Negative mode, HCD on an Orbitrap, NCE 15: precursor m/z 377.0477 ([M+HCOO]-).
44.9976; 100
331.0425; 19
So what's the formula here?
C15H13ClN4OS
Which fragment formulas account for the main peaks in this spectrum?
331.0425 C15H12ClN4OS-
Structural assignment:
O=C(NCc1cn(Cc2ccccc2Cl)nn1)c1cccs1
